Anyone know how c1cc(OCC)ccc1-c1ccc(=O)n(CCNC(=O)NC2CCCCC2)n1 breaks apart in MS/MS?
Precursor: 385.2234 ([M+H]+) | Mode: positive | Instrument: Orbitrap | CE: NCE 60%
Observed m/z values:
55.0539 25
83.0851 67
100.1116 70
160.0751 23
170.0598 32
186.0783 24
187.0862 115
198.0546 99
199.0498 20
200.0575 29
214.0736 70
215.0813 308
217.0971 25
243.1125 999
